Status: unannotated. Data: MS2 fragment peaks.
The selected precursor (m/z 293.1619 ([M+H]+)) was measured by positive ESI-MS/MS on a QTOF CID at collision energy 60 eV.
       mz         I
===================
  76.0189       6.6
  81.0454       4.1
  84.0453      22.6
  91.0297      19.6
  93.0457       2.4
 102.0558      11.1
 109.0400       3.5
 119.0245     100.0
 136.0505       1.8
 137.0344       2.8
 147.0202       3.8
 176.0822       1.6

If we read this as [M+H]+, the neutral should be 293.1619 - 1.0073 = 292.1546 Da.
16 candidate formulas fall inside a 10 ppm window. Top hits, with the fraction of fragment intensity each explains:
C14H20N4O3 +3.7 ppm, 100%
C12H17FN8 -4.8 ppm, 90%
C14H20F4N2 -5.6 ppm, 63%
C12H17FN8 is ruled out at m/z 102.0558, a fragment that C14H20N4O3 explains as C4H8NO2+.
The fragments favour C14H20N4O3 (+3.7 ppm; RDBE 7).
Observed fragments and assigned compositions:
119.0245 C6H3N2O+, loss of C8H18N2O2
102.0558 C4H8NO2+, loss of C10H13N3O
91.0297 C5H3N2+, loss of C9H18N2O3
84.0453 C4H6NO+, loss of C10H15N3O2
76.0189 C5H2N+, loss of C9H19N3O3
For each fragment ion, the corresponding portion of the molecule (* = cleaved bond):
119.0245 *c1ccc(C(N)=O)nc1
91.0297 *Nc1ccc(*)nc1
76.0189 *c1ccc(*)nc1
With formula C14H20N4O3, the structure that explains the spectrum is CC1CN(C(=O)Nc2ccc(C(N)=O)nc2)C(C)CCO1.
